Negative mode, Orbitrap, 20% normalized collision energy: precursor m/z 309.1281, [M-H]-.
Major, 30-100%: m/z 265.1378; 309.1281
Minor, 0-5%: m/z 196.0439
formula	C15H22N2O3S
fragments	265.1378 C14H21N2OS-; 196.0439 C9H10NO2S-
rdbe	6
smiles	CCCCNCC(=O)Nc1sc2c(c1C(=O)O)CCCC2
